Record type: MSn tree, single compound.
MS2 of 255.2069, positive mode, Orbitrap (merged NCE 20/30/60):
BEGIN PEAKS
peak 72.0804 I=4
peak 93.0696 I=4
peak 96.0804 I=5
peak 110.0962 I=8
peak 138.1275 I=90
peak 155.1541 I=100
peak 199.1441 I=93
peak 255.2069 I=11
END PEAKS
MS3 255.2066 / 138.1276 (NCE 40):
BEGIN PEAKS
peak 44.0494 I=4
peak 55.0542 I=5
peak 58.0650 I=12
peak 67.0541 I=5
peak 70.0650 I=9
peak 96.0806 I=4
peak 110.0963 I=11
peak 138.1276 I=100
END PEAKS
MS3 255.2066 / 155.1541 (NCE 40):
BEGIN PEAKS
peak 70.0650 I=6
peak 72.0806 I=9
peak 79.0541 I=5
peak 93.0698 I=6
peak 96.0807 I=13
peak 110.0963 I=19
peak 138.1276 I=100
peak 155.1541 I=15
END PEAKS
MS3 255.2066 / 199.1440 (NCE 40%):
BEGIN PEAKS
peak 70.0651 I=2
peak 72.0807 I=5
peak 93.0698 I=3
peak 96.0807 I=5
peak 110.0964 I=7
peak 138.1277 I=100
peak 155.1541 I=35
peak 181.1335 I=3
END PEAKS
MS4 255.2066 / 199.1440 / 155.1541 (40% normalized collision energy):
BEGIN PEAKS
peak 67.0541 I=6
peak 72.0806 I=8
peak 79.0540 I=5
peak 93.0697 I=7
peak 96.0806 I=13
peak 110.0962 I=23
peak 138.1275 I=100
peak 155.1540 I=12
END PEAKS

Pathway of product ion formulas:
C14H27N2O2+, minus C5H11NO2 gives C9H16N+
C14H27N2O2+, minus C5H8O2 gives C9H19N2+
C14H27N2O2+, minus C4H8 gives C10H19N2O2+, minus CO2 gives C9H19N2+
Question: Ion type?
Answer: [M+H]+
Question: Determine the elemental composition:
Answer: C14H26N2O2
Question: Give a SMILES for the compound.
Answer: CC(C)(C)OC(=O)N1CCCCC12CCCNC2
